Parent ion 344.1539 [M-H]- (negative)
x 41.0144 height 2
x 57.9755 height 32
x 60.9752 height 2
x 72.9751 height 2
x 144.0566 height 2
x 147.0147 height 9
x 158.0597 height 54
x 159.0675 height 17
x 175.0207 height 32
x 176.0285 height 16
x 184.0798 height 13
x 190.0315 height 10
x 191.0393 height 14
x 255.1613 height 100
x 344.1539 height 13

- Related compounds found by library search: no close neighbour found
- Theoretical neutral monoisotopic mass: 345.1623
- Suggest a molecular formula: C17H23N5OS
- Assigned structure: CC1CCCCC1NC(=O)CSc1nnc(-c2ccccc2)n1N
- MS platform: Orbitrap ID-X, MSn scans merged into one pseudo-MS2
- CE: stepped or merged NCE 20/30/40/60
